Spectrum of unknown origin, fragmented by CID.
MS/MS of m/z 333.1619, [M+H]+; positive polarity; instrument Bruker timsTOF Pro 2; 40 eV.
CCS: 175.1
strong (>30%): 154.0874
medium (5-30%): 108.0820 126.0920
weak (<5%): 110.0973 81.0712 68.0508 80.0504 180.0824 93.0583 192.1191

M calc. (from [M+H]+): 333.1619 - 1.0073 = 332.1546 Da
formula_candidates=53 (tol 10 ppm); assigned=C18H21FN2O3; error=+3.0 ppm; rdbe=9
Main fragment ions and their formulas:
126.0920 C7H12NO+, loss of C11H10FNO2
110.0973 C7H12N+, loss of C11H10FNO3
Solution: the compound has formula C18H21FN2O3 and SMILES O=C(O)C1CCC(C(=O)N2CCCc3cc(F)ccc32)N1C1CC1.
